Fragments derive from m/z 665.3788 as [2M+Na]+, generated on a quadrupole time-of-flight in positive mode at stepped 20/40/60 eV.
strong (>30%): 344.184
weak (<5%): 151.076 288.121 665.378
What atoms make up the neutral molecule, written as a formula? C18H27NO4
Ion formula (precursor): C36H54N2NaO8+
Contained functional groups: amide, methoxy, benzene ring
Assigned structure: COc1ccc(CN(C(=O)C2CCOC2)C(C)(C)C)c(OC)c1
